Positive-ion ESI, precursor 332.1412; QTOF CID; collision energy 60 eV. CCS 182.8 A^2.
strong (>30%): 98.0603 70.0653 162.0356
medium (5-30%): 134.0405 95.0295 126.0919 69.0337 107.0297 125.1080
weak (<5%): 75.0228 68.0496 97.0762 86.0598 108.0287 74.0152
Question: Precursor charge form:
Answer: [M+H]+
Question: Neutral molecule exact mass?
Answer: 331.1332
Question: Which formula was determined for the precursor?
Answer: C17H19FN3O3+
Question: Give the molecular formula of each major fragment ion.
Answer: 162.0356 C9H5FNO+; 134.0405 C8H5FN+; 126.0919 C7H12NO+; 125.1080 C7H13N2+; 98.0603 C5H8NO+; 95.0295 C6H4F+; 70.0653 C4H8N+; 69.0337 C4H5O+
Question: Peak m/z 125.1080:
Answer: C7H13N2+
Question: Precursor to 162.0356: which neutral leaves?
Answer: C8H14N2O2
Question: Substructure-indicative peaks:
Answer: 70.0653 = pyrrolinium (proline/pyrrolidine immonium)
Question: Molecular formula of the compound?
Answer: C17H18FN3O3
Question: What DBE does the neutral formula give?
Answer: 10
Question: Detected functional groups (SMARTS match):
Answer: amide, lactam, benzene ring, aryl fluoride
Question: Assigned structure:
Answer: O=C(NCCCN1CCCC1=O)c1cc(-c2cccc(F)c2)no1
